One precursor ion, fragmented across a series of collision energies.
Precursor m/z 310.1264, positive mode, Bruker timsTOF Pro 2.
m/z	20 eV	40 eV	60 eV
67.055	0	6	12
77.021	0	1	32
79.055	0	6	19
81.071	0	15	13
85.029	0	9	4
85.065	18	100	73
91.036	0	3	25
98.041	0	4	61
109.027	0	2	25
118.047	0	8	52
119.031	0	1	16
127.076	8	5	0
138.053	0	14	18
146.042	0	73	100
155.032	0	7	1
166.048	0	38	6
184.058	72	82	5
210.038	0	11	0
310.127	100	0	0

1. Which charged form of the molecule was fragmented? [M+H]+
2. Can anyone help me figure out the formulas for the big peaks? 210.038 C7H7F3NO3+, 184.058 C6H9F3NO2+, 166.048 C6H7F3NO+, 138.053 C5H7F3N+, 119.031 C5H5F2O+, 118.047 C5H6F2N+, 109.027 C4H4F3+, 91.036 C4H5F2+
3. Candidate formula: C13H18F3NO4
4. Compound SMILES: O=C(CC1CCCCO1)N1CCC(C(=O)O)(C(F)(F)F)C1
5. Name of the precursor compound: 1-[2-(oxan-2-yl)acetyl]-3-(trifluoromethyl)pyrrolidine-3-carboxylic acid
